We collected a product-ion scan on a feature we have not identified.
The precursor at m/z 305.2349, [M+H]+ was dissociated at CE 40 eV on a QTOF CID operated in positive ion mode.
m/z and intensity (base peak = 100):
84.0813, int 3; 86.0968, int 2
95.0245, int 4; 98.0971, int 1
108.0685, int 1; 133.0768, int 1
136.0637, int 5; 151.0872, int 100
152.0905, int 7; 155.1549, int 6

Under [M+H]+, neutral M equals 305.2349 - 1.0073 = 304.2276 Da.
Even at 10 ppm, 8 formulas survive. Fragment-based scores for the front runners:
C14H29FN4O2 +0.6 ppm, 9%
C15H33N2O2P -1.1 ppm, 9%
C17H28N4O +4.3 ppm, 95%
C10H25FN10 +9.4 ppm, 87%
Best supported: C17H28N4O, mass error +4.3 ppm, RDBE 6.
Assigned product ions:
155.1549 C9H19N2+, loss of C8H10N2O
151.0872 C8H11N2O+, loss of C9H18N2
136.0637 C7H8N2O+, loss of C10H21N2
95.0245 C4H3N2O+, loss of C13H26N2
Here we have 1-(3-tert-butyl-1H-pyrazole-4-carbonyl)-4-cyclopropyl-6-methyl-1,4-diazepane, C17H28N4O, whose SMILES is CC1CN(C(=O)c2c[nH]nc2C(C)(C)C)CCN(C2CC2)C1.
